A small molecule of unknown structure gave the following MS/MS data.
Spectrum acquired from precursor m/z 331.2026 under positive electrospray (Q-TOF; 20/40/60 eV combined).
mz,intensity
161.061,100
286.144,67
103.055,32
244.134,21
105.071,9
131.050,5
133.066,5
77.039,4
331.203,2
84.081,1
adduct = [M+H]+
formula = C19H26N2O3
name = 2-[1-(3,4-dihydro-1H-2-benzopyran-5-carbonyl)piperidin-2-yl]-N-ethylacetamide
smiles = O=C(CC1CCCCN1C(=O)c1cccc2c1CCOC2)NCC
